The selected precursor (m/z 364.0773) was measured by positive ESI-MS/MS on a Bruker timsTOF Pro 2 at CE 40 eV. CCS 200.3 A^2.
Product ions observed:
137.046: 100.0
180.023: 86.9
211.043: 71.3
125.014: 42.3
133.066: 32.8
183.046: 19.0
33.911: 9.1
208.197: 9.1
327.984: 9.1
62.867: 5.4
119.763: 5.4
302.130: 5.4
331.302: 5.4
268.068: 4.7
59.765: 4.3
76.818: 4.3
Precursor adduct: [M+H]+
Neutral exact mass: 363.0696
Formula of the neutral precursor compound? C18H18ClNO3S
MS2 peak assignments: 211.043 C10H11O3S+; 183.046 C9H11O2S+; 133.066 C9H9O+; 125.014 C7H6Cl+
Write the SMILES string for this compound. Cc1cc(S(C)(=O)=O)cc(C(=O)N2Cc3cccc(Cl)c3C2)c1C
